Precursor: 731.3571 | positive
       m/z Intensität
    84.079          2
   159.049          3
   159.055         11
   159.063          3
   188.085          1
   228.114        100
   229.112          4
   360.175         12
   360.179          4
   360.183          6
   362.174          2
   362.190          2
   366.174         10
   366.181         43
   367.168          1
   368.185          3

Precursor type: [2M+H]+. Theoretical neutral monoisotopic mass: 365.1739. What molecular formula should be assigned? C21H23N3O3. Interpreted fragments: 366.181 C21H24N3O3+, 228.114 C13H14N3O+, 159.055 C9H7N2O+. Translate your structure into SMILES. COc1ccc(C2CCCN2C(=O)c2cn3ccc(C)cc3n2)c(OC)c1. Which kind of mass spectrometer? Bruker timsTOF Pro 2. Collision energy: 40 eV. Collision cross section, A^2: 261.8.
